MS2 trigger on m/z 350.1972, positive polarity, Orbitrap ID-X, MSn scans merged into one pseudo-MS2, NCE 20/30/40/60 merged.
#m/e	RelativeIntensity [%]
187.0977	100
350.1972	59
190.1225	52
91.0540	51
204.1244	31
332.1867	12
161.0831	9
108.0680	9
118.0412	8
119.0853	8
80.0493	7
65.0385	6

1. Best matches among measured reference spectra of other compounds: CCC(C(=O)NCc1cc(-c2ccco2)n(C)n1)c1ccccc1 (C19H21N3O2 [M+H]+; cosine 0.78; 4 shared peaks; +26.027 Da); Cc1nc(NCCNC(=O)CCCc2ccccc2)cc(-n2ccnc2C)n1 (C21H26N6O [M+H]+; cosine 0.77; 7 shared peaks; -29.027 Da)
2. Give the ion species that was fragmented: [M+H]+
3. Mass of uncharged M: 349.1903
4. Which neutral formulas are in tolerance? C20H23N5O (-1.0 ppm), C12H25ClFN9 (-1.8 ppm), C15H23F4N5 (+2.8 ppm), C17H24FN5O2 (-4.2 ppm); 13 CHNOPSFCl formulas within 5 ppm
5. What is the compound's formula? C20H23N5O
6. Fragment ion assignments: 332.1867 C20H22N5+, 204.1244 C10H14N5+, 190.1225 C12H16NO+, 187.0977 C10H11N4+, 119.0853 C9H11+, 118.0412 C8H6O+, 108.0680 C6H8N2+, 91.0540 C7H7+
7. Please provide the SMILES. C(CNC(=O)C(CC)c1ccccc1)Nc1ccc(-n2cccc2)nn1
